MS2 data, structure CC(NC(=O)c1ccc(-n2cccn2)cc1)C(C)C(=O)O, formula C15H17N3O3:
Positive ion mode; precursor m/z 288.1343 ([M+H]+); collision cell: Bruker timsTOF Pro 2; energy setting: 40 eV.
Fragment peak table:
large [>30%]: 143.061 / 171.056 | medium [5-30%]: 116.050 | small [<5%]: 89.039 / 115.054 / 142.053
